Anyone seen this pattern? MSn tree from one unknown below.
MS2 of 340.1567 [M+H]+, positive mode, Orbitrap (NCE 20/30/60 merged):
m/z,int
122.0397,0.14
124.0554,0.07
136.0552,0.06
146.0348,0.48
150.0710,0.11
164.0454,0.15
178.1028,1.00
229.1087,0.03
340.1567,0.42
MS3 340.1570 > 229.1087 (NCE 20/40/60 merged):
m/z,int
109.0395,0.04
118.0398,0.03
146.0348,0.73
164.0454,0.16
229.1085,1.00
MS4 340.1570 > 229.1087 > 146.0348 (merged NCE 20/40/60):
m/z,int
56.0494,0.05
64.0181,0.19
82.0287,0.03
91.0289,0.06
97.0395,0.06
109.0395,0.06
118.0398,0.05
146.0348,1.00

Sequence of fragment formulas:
C18H19FN5O+ -(C6H6FN)-> C12H13N4O+ -(C5H9N)-> C7H4N3O+
Q: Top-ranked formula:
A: C18H18FN5O
Q: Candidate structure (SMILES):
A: O=C(NC1CCCN(c2ccccc2F)C1)c1cnn2cccnc12
